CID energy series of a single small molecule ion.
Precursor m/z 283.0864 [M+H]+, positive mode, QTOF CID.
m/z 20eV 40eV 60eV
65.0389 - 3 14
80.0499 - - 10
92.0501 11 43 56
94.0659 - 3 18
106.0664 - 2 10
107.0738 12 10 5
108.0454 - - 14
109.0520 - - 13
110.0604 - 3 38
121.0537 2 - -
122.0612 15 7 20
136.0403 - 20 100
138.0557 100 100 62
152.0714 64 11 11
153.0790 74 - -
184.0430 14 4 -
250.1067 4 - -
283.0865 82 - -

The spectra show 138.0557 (C7H8NO2+) as the strongest signal at low energy, with 136.0403 (C7H6NO2+) taking its place at high energy.
FORMULA: C11H14N4O3S
SMILES: COc1ccnc(CSc2n[nH]c(=O)n2C)c1OC
